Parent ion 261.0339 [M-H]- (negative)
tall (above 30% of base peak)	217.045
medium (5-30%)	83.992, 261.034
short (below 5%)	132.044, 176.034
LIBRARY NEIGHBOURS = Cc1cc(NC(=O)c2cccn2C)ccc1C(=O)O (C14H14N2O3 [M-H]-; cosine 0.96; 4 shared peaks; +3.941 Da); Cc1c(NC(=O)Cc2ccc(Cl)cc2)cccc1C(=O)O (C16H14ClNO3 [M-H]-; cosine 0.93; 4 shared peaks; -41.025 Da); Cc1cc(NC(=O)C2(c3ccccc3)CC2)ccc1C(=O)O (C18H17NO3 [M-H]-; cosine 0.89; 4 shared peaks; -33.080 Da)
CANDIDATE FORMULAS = C12H10N2O3S (-0.1 ppm), C10H4F2N6O (-1.1 ppm), C12H8ClFN4 (-3.7 ppm); 44 CHNOPSFCl formulas within 10 ppm
FORMULA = C12H10N2O3S
SMILES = Cc1ccc(NC(=O)c2cscn2)cc1C(=O)O
NAME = 2-methyl-5-(1,3-thiazole-4-amido)benzoic acid
INSTRUMENT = Bruker timsTOF Pro 2
COLLISION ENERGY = 20 eV
CCS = 166.2
